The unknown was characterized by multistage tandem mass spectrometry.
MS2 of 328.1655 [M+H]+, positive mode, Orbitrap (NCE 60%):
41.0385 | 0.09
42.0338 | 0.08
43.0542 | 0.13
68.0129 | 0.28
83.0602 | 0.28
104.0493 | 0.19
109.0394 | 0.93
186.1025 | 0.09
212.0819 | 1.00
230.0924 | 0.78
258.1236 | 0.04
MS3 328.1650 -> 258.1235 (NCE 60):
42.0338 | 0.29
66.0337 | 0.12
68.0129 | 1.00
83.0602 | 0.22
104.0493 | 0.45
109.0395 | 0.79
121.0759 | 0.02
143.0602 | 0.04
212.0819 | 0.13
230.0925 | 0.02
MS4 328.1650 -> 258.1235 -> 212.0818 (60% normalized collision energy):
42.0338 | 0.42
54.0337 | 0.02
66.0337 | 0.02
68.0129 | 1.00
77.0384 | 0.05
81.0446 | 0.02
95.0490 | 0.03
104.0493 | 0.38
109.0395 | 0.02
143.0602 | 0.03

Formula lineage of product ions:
C18H22N3O3+ -(C4H6O)-> C14H16N3O2+ -(C2H6O)-> C12H10N3O+
Formula: C18H21N3O3
Smiles: CCOC(=O)c1c(C)nc(-c2ccccc2)nc1NC(=O)C(C)C
